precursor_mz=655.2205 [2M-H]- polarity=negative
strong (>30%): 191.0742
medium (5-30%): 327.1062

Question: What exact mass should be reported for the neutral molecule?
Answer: 328.1136
Question: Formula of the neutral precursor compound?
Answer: C17H14F2N4O
Question: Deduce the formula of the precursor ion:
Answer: C34H27F4N8O2-
Question: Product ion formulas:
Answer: 327.1062 C17H13F2N4O-; 191.0742 C9H8FN4-
Question: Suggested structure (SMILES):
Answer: O=C(Cc1ccc(F)cc1)NCc1nc(-c2ccc(F)cc2)n[nH]1
Question: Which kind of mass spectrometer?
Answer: Bruker timsTOF Pro 2
Question: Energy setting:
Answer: 60 eV
Question: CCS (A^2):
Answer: 249.9
